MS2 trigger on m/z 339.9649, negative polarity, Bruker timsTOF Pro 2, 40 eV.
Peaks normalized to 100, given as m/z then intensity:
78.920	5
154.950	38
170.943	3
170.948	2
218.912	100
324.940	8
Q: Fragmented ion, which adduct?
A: [M-H]-
Q: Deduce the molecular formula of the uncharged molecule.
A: C13H12BrNO3S
Q: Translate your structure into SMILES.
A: COc1ccc(NS(=O)(=O)c2ccc(Br)cc2)cc1
Q: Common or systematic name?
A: 4-bromo-N-(4-methoxyphenyl)benzene-1-sulfonamide
